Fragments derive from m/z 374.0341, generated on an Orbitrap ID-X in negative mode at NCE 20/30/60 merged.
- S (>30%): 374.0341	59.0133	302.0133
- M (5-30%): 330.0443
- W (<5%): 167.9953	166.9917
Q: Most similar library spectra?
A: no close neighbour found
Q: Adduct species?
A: [M-H]-
Q: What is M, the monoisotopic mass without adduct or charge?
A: 375.0429
Q: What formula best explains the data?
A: C19H15Cl2NO3
Q: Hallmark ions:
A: 59.0133 = acetate or sugar cross-ring ion
Q: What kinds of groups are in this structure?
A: carboxylic acid, benzene ring, aryl chloride
Q: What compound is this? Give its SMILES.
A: c1cccc(-c2oc(CCCC(=O)O)nc2-c2ccc(Cl)c(Cl)c2)c1
